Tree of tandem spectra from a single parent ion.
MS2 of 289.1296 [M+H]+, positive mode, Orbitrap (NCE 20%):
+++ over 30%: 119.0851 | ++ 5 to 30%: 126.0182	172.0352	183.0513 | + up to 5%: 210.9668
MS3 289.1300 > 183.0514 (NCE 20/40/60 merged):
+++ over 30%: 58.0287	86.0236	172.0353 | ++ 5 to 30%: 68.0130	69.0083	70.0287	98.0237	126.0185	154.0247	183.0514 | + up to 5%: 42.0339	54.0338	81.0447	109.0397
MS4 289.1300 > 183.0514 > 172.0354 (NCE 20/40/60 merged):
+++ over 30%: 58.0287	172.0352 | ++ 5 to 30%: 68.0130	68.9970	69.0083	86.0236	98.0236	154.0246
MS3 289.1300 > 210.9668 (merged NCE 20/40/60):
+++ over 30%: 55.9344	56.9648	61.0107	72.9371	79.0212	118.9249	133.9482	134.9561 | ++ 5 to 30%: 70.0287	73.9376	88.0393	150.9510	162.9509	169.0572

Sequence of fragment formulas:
C14H17N4O3+ -(C8H10)-> C6H7N4O3+
FORMULA: C14H16N4O3
SMILES: Cc1cccc(C)c1CNC(=O)c1cn(CC(=O)O)nn1
